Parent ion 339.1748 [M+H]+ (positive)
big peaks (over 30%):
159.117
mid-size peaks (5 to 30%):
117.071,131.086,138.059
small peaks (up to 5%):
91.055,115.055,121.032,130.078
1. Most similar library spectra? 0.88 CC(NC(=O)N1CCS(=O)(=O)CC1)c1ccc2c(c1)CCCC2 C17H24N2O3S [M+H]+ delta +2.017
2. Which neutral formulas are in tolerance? C17H24ClFN4 (+0.5 ppm), C22H23FO2 (-2.0 ppm), C17H26N2O3S (+3.3 ppm), C12H24F2N6OS (-7.4 ppm), C17H23FN2O4 (+9.9 ppm); 42 CHNOPSFCl formulas within 10 ppm
3. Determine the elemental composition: C17H26N2O3S
4. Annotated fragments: 159.117 C12H15+, 138.059 C4H12NO2S+, 131.086 C10H11+, 121.032 C4H9O2S+, 117.071 C9H9+
5. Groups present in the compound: sulfone, urea, benzene ring
6. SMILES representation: O=S(=O)(CC)CCNC(=O)NC(C)c1ccc2c(c1)CCCC2
7. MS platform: Bruker timsTOF Pro 2
8. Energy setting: 40 eV
